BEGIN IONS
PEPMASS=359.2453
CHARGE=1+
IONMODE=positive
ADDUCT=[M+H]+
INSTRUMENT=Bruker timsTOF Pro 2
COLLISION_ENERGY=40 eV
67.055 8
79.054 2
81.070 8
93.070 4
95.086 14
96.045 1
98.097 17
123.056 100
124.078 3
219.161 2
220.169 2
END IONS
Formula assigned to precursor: C20H31N4O2+. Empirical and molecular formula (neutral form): C20H30N4O2. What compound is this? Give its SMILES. Cc1nn(C)cc1C(=O)NC1(C)CCCN(C(=O)C2(C3CCC3)CC2)C1.
